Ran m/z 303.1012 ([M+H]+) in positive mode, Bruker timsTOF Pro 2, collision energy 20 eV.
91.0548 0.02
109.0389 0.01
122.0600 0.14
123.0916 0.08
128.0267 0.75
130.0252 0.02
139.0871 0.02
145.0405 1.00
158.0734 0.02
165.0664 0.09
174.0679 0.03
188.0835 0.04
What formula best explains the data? C15H15ClN4O. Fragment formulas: 145.0405 C8H5N2O+, 128.0267 C6H7ClN+, 123.0916 C7H11N2+. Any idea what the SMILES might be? CN(Cc1cc(Cl)cn1C)C(=O)c1ccc2[nH]cnc2c1.
